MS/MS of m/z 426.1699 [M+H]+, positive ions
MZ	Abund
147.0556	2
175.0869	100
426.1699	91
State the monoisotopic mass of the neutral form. 425.1619. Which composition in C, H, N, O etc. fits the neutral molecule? C22H24ClN5O2. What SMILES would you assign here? O=c1[nH]c2ccccc2n1CCCN1CCC(n2c(=O)[nH]c3cc(Cl)ccc32)CC1. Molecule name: domperidone. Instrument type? Orbitrap ID-X. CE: 20% (normalized).
